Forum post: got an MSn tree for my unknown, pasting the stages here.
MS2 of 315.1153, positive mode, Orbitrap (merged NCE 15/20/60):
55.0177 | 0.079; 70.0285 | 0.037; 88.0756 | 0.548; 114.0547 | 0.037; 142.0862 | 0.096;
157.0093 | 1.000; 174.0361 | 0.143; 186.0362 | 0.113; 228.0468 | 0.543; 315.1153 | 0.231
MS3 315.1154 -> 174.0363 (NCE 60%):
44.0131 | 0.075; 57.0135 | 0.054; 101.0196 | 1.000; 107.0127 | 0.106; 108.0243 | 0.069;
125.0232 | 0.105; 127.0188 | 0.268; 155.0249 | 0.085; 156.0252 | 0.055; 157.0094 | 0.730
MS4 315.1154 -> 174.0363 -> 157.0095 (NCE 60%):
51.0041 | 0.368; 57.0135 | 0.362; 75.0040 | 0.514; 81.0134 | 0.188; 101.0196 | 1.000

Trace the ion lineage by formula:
C14H17F2N2O4+ -(C7H11NO2)-> C7H6F2NO2+ -(H3N)-> C7H3F2O2+
adduct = [M+H]+
formula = C14H16F2N2O4
smiles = O=C(NCCC(=O)N1CCOCC1)c1c(F)ccc(O)c1F
